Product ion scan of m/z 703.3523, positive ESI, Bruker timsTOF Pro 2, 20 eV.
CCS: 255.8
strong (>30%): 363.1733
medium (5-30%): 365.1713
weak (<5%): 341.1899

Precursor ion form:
[2M+Na]+
Neutral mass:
340.1821
Suggest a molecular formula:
C17H28N2O3S
What's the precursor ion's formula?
C34H56N4NaO6S2+
